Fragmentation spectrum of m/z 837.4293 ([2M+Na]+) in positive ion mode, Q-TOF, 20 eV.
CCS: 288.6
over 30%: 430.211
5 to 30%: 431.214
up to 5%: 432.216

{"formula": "C24H29N3O3"}
